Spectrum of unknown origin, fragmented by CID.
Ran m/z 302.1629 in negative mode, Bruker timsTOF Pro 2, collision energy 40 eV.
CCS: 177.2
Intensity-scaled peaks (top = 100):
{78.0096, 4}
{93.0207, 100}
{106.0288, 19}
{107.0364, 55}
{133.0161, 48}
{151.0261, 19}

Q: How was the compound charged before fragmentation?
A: [M-H]-
Q: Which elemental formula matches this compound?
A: C15H21N5O2
Q: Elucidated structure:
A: CC1(C)CN(C(=O)Cn2cnc(C#N)n2)CC2(CCCC2)O1
